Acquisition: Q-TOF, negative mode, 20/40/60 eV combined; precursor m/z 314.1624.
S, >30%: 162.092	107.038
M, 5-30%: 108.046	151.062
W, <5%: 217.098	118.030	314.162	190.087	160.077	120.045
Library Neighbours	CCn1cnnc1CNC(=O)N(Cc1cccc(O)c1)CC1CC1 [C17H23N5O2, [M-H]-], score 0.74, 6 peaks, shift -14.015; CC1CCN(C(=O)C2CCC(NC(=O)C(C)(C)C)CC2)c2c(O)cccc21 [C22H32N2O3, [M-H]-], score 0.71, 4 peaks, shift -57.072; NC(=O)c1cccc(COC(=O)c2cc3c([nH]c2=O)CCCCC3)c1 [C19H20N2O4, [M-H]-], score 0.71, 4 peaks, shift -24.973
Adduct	[M-H]-
Formula	C16H21N5O2
Fragments	162.092 C10H12NO-; 151.062 C6H7N4O-; 108.046 C6H6NO-; 107.038 C4H3N4-
Smiles	CCC1CN(C(=O)Cn2nnnc2C(C)C)c2ccccc2O1
